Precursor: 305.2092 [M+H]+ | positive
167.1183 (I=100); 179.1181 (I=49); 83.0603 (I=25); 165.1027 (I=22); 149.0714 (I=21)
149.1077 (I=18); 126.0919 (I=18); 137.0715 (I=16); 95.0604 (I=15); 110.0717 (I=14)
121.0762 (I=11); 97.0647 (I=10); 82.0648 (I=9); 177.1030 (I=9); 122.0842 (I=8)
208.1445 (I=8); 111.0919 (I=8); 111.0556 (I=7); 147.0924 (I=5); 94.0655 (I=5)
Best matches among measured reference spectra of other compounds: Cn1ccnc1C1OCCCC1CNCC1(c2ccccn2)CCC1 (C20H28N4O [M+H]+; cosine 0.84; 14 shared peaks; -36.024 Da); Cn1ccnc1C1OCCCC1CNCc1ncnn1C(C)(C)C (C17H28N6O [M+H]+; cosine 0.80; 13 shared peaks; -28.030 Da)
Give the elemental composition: C15H24N6O
Peak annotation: 179.1181 C10H15N2O+, 167.1183 C9H15N2O+, 165.1027 C9H13N2O+, 149.1077 C9H13N2+, 149.0714 C8H9N2O+, 137.0715 C7H9N2O+, 126.0919 C7H12NO+, 83.0603 C4H7N2+
Structure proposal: c1cnc(C2OCCCC2CNCc2cnnn2CC)n1C
Which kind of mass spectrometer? Bruker timsTOF Pro 2
CE: 40 eV
CCS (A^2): 170.0
